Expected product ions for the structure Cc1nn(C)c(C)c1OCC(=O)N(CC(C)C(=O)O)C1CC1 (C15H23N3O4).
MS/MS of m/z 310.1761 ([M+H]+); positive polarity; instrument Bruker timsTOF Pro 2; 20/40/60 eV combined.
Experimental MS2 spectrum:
* 70.066 -> 4
* 97.076 -> 4
* 98.060 -> 11
* 109.076 -> 6
* 114.056 -> 3
* 123.092 -> 3
* 125.071 -> 53
* 127.087 -> 10
* 138.092 -> 3
* 139.087 -> 22
* 144.102 -> 3
* 149.072 -> 6
* 156.102 -> 4
* 185.092 -> 6
* 241.155 -> 26
* 310.177 -> 100
CCS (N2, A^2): 166.8
